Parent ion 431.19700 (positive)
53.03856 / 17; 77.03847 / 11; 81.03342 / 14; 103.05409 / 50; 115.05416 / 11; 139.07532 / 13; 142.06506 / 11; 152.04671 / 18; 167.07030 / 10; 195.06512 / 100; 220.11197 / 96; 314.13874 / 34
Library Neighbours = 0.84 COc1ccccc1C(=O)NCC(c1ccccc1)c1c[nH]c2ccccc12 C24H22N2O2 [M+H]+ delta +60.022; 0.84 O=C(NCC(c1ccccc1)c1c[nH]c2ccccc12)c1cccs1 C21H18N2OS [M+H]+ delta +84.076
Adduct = [M+H]+
Formula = C26H26N2O4
Fragments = 314.13874 C18H20NO4+, 220.11197 C16H14N+, 195.06512 C10H11O4+, 152.04671 C8H8O3+, 103.05409 C8H7+
Smiles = COc1cc(C(=O)NCC(c2ccccc2)c2c[nH]c3ccccc23)cc(OC)c1OC
Instrument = Orbitrap ID-X, MSn scans merged into one pseudo-MS2
Collision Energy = merged NCE 15/20/40/60
